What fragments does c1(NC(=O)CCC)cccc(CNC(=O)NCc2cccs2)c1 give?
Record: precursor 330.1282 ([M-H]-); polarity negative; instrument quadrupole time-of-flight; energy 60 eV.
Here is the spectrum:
Big peaks (> 30 %) at m/z 121.077.
Mid-size peaks (5–30 %) at m/z 82.996 92.050 105.058 119.061 132.045 175.101 191.119.
Small peaks (≤ 5 %) at m/z 162.092 105.055 118.031 146.061.
Ion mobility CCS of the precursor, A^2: 179.1
